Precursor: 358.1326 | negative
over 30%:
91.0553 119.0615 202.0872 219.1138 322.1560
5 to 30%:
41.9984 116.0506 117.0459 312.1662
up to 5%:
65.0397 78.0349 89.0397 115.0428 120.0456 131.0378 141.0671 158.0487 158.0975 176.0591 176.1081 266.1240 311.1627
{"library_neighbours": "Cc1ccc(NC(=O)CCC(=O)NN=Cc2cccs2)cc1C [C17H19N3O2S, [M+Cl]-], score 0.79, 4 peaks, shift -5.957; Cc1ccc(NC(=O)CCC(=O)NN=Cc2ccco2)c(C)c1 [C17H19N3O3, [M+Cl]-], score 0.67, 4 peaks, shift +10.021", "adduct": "[M+Cl]-", "candidate_formulas": "C11H22F5N3O2 (-0.1 ppm), C19H21N3O2 (-0.6 ppm), C16H25ClF3N (+1.4 ppm), C12H21N9S (-2.7 ppm), C12H18FN9O (+4.2 ppm); 14 CHNOPSFCl formulas within 5 ppm", "formula": "C19H21N3O2", "precursor_ion": "C19H21ClN3O2-", "neutral_losses": "ClH (hydrogen chloride) to 322.1560", "diagnostic_ions": "41.9984 = cyanate", "groups": "amide, benzene ring", "smiles": "CC(C)C(NC(=O)c1ccccc1)C(=O)NN=Cc1ccccc1", "instrument": "Orbitrap ID-X, MSn scans merged into one pseudo-MS2", "collision_energy": "NCE 15/20/40/60 merged"}
